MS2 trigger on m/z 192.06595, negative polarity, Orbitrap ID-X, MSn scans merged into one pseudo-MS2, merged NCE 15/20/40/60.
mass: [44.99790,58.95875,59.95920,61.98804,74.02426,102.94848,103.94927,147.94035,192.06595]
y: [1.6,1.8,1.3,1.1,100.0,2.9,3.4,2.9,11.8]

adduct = [M-H]-
formula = C10H11NO3
fragments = 74.02426 C2H4NO2-
class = Carboxylic acids and derivatives / Amino acids, peptides, and analogues
name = Phenaceturic acid
smiles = O=C(O)CNC(=O)Cc1ccccc1
